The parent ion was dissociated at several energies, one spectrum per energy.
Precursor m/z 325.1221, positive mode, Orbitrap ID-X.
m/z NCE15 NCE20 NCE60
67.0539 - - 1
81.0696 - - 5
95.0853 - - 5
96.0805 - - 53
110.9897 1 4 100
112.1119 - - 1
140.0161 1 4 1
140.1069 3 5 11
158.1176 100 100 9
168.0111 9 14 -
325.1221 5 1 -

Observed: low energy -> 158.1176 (C8H16NO2+) base peak; high energy -> 110.9897 (C5H3OS+) base peak.
- Fragmented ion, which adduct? [M+H]+
- Label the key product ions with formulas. 168.0111 C7H6NO2S+; 158.1176 C8H16NO2+; 140.1069 C8H14NO+; 110.9897 C5H3OS+; 96.0805 C6H10N+
- Formula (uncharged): C15H20N2O4S
- What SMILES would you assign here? O=C(O)CCC1CCCN(C(=O)CNC(=O)c2cccs2)C1
